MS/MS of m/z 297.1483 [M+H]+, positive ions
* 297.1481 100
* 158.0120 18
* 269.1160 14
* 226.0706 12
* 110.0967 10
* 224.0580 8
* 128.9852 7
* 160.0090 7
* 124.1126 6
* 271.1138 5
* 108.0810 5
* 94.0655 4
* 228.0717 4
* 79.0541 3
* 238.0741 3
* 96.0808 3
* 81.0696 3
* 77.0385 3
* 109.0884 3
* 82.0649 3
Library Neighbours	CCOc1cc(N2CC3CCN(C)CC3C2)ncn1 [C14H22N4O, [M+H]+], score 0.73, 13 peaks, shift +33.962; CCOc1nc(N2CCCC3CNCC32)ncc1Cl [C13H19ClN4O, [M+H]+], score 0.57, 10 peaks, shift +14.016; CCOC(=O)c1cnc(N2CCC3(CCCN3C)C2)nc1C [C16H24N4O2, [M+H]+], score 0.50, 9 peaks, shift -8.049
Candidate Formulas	C14H21ClN4O (+2.1 ppm), C13H21N4O2P (+2.7 ppm), C7H15F3N10 (-7.8 ppm); 32 CHNOPSFCl formulas within 10 ppm
Formula	C14H21ClN4O
Fragments	269.1160 C12H18ClN4O+; 224.0580 C10H11ClN3O+; 158.0120 C5H5ClN3O+; 128.9852 C4H2ClN2O+; 124.1126 C8H14N+; 110.0967 C7H12N+; 108.0810 C7H10N+; 94.0655 C6H8N+
Smiles	CCOc1nc(N2CC3CCN(C)CC3C2)ncc1Cl
Name	rac-2-[(3aR,7aR)-5-methyl-octahydro-1H-pyrrolo[3,4-c]pyridin-2-yl]-5-chloro-4-ethoxypyrimidine
Instrument	Bruker timsTOF Pro 2
Collision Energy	20/40/60 eV combined
Ccs	178.8
